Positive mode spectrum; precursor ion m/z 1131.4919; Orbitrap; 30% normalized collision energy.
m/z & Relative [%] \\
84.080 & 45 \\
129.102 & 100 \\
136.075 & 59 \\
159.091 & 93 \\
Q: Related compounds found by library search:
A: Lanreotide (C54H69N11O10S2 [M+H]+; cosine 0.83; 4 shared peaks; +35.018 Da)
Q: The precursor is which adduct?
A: [M+H]+
Q: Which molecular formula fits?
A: C57H70N12O9S2
Q: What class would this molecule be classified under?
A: Amino acids, peptides, and analogues
Q: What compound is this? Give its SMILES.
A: CC(C)C1NC(=O)C(CCCCN)NC(=O)C(Cc2c[nH]c3ccccc23)NC(=O)C(Cc2ccc(O)cc2)NC(=O)C(NC(=O)C(N)Cc2ccccc2)CSSCC(C(=O)NC(Cc2c[nH]c3ccccc23)C(N)=O)NC1=O
Q: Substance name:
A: Vapreotide
